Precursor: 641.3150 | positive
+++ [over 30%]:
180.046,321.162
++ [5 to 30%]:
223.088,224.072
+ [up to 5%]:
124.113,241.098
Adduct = [2M+H]+
Formula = C17H21FN2O3
Precursor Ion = C34H43F2N4O6+
Rdbe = 8
Smiles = CC(=O)Nc1ccc(F)c(C(=O)N2CCOC3CCCCC32)c1
Instrument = Bruker timsTOF Pro 2
Collision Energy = stepped 20/40/60 eV
Ccs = 239.5
